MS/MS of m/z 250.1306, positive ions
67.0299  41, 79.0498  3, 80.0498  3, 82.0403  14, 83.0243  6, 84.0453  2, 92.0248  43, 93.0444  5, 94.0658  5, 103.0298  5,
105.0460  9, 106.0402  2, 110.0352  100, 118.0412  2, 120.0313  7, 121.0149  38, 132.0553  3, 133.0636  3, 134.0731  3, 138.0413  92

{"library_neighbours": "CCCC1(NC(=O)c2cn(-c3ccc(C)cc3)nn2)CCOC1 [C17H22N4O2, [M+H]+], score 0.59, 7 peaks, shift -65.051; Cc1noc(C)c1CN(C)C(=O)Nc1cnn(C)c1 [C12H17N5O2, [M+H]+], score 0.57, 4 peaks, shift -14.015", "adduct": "[M+H]+", "neutral_mass": "249.1226", "formula": "C11H15N5O2", "groups": "alcohol; pyrimidine", "smiles": "CCn1nnc2c(=O)n(CC3(O)CCC3)cnc21", "instrument": "Bruker timsTOF Pro 2", "collision_energy": "60 eV", "ccs": "154.2"}
